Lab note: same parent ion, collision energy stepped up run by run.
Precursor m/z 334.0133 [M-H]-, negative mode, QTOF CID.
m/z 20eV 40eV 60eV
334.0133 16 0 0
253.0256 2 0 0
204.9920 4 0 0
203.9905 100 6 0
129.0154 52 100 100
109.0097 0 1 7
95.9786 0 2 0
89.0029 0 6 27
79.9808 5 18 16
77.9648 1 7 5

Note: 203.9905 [C5H6N3O2S2-] is the top peak at low CE, replaced by 129.0154 [C6H3F2O-] once the energy is high.
Question: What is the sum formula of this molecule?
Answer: C11H11F2N3O3S2
Question: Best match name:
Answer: 2-{[2-(3,4-difluorophenoxy)ethyl]amino}-1,3-thiazole-5-sulfonamide
Question: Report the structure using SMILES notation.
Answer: c1(S(N)(=O)=O)cnc(NCCOc2ccc(F)c(F)c2)s1
